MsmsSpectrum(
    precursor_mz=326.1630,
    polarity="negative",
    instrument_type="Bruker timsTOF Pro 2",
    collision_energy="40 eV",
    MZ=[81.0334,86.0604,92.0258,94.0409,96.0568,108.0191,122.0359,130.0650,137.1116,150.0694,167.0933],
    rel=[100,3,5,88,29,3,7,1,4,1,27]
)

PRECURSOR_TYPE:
[M-H]-
Molecular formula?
C17H21N5O2
Compound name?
2-(3-{[(2,3-dihydro-1H-inden-1-yl)carbamoyl]amino}-1H-pyrazol-1-yl)-N-ethylacetamide
Propose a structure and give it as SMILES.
CCNC(=O)Cn1ccc(NC(=O)NC2CCc3ccccc32)n1
